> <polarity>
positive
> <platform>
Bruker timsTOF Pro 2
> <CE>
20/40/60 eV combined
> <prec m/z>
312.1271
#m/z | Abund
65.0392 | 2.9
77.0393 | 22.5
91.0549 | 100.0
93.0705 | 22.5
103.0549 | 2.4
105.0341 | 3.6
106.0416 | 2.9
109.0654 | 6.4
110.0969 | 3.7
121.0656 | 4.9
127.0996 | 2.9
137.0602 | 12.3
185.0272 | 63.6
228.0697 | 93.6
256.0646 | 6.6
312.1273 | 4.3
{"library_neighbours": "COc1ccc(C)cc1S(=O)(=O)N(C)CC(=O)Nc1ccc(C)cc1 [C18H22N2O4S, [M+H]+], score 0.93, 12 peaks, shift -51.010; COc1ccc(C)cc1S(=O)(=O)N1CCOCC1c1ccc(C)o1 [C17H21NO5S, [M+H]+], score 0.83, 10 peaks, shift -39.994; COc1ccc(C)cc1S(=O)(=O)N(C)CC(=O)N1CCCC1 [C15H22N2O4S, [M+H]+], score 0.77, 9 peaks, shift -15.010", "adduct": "[M+H]+", "candidate_formulas": "C15H21NO4S (+2.2 ppm), C17H23Cl2N (-3.0 ppm), C9H22N5O3PS (+5.5 ppm), C12H25NO4S2 (-8.6 ppm); 34 CHNOPSFCl formulas within 10 ppm", "formula": "C15H21NO4S", "fragments": "228.0697 C10H14NO3S+; 185.0272 C8H9O3S+; 91.0549 C7H7+", "name": "3-cyclopropyl-4-(2-methoxy-5-methylbenzenesulfonyl)morpholine", "smiles": "COc1ccc(C)cc1S(=O)(=O)N1CCOCC1C1CC1"}
